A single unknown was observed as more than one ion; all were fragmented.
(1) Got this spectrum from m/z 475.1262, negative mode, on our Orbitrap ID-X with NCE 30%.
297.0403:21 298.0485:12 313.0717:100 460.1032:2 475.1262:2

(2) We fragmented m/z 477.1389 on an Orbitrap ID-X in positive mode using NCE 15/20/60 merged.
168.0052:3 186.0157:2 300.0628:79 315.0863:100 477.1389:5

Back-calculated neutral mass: 476.1335 from 475.1262 as [M-H]-; 476.1316 from 477.1389 as [M+H]+.
- Molecular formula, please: C23H24O11
- Which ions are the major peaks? from the [M+H]+ precursor, 315.0863 C17H15O6+, 300.0628 C16H12O6+
- Biosynthetic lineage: Shikimates and Phenylpropanoids; Flavonoids
- Which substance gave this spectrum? linaroside
- Compound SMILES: COc1ccc(-c2cc(=O)c3c(O)c(OC)c(OC4OC(CO)C(O)C(O)C4O)cc3o2)cc1
- Reported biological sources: Linaria sessilis, Linaria kokanica, Lantana camara and others
